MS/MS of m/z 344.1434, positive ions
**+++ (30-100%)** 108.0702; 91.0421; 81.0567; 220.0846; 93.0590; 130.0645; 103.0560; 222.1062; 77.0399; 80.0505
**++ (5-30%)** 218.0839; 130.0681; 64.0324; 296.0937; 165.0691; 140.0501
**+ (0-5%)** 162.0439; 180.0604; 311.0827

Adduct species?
[M+H]+
Candidate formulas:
C12H27Cl2N5S (-0.9 ppm), C18H21N3O2S (+2.0 ppm), C14H25Cl2F2N3 (-9.4 ppm); 60 CHNOPSFCl formulas within 10 ppm
Which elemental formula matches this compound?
C18H21N3O2S
Which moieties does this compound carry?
aniline nitrogen, nitrile, sulfonamide, benzene ring
Translate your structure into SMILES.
CCCS(=O)(=O)Nc1cccc(NC(C)c2cccc(C#N)c2)c1
Instrument:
Bruker timsTOF Pro 2
Energy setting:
60 eV
Collision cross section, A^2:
197.3
